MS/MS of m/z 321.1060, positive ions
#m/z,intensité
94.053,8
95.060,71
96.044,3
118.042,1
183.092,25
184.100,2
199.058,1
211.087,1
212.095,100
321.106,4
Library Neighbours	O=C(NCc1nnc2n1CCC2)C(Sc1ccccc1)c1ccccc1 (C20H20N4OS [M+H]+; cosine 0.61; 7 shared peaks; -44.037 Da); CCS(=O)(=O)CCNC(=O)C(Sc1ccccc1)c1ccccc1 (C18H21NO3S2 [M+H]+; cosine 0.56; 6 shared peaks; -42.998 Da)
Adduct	[M+H]+
Neutral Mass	320.0983
Candidate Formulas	C19H16N2OS (+1.2 ppm), C11H12N8O4 (+1.8 ppm), C7H19F2N6O2PS (-2.7 ppm), C11H20N4O3S2 (+3.3 ppm), C9H17N6O5P (-3.4 ppm); 34 CHNOPSFCl formulas within 5 ppm
Formula	C19H16N2OS
Fragments	212.095 C13H12N2O+; 183.092 C12H11N2+; 95.060 C5H7N2+; 94.053 C5H6N2+
Smiles	O=C(Nc1ccncc1)C(Sc1ccccc1)c1ccccc1
Instrument	Orbitrap ID-X
Collision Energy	NCE 30
